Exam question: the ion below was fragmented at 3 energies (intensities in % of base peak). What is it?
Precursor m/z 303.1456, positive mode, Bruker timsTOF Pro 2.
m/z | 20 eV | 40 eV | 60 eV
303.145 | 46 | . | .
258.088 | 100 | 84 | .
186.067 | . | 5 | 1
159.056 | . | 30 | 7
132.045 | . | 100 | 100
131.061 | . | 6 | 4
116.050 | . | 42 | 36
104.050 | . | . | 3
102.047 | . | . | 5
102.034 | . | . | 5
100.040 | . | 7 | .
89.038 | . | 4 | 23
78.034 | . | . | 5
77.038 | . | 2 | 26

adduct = [M+H]+
fragments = 258.088 C13H12N3O3+; 159.056 C9H7N2O+; 116.050 C8H6N+; 89.038 C7H5+; 77.038 C6H5+
formula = C15H18N4O3
smiles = CC1OC(=O)NC1c1nc(-c2ccc(CN(C)C)cc2)no1
